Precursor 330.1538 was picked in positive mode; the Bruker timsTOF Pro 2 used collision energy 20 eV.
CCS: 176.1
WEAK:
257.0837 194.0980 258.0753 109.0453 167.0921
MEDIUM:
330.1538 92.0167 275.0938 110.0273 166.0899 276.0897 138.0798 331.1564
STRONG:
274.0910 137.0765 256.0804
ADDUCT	[M+H]+
FRAGMENTS	274.0910 C12H17FNO3S+, 256.0804 C12H15FNO2S+, 137.0765 C9H10F+
NEUTRAL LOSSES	C4H8 (butene) to 274.0910
FORMULA	C16H24FNO3S
GROUPS	amide; benzene ring; aryl fluoride
SMILES	O=S(=O)(CCNC(=O)C(C)(C)c1ccc(F)cc1)C(C)(C)C
